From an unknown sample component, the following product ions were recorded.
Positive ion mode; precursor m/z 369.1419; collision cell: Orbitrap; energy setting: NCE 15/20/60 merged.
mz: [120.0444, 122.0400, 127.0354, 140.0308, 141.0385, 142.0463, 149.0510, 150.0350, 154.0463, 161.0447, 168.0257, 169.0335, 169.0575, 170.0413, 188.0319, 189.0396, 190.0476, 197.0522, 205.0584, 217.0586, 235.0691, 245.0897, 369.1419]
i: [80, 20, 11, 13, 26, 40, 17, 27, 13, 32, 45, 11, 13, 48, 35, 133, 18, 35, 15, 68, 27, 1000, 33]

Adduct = [M+H]+
Formula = C18H19F3N2O3
Smiles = COc1ccc(OCCCn2nc(C3CC3)cc(C(F)(F)F)c2=O)cc1
